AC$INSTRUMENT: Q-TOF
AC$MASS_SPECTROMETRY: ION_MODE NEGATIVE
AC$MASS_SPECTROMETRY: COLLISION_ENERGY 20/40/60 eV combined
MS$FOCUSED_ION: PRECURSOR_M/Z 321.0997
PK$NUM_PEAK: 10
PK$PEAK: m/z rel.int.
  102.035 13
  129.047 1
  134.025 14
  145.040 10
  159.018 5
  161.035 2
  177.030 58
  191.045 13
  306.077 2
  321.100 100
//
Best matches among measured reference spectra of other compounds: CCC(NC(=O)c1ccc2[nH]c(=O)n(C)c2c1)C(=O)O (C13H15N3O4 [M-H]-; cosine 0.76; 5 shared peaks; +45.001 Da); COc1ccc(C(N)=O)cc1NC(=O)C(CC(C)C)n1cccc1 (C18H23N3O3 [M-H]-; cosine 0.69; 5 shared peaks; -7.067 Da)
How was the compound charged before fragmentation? [M-H]-
Q: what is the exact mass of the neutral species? 322.1066
Molecular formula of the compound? C17H14N4O3
Major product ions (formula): 191.045 C9H7N2O3-, 177.030 C8H5N2O3-, 159.018 C8H3N2O2-, 145.040 C8H5N2O-, 134.025 C7H4NO2-, 102.035 C7H4N-
Structure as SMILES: COc1cc(C(N)=O)ccc1NC(=O)c1cnc2ccccc2n1
